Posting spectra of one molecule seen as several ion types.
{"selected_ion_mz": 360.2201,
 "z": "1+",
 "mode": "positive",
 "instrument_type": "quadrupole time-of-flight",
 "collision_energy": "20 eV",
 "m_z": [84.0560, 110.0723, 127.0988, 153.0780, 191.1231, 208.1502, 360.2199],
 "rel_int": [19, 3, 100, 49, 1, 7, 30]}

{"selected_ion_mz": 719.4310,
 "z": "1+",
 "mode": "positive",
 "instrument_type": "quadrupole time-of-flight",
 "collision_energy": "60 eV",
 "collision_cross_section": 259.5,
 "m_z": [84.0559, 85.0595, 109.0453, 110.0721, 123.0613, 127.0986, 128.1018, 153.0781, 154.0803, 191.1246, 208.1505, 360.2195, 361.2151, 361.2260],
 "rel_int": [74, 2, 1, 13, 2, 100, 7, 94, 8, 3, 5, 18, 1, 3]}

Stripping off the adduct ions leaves 359.2128 from 360.2201 as [M+H]+, 359.2119 from 719.4310 as [2M+H]+.
What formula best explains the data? C19H26FN5O. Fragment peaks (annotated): from the [M+H]+ precursor, 208.1502 C13H19FN+, 153.0780 C6H9N4O+, 127.0988 C5H11N4+, 84.0560 C3H6N3+. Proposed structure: CC(NC(=O)NCC1(c2cccc(F)c2)CCCCC1)c1nncn1C.
